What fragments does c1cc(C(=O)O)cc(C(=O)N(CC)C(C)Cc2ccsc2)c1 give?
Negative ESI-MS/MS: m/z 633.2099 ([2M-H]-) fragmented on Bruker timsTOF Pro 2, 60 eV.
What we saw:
- large [30-100%]: 201.0380; 199.0225
- medium [5-30%]: 316.1021; 194.0643; 148.0761; 123.0276
- small [0-5%]: 174.0915; 244.0812
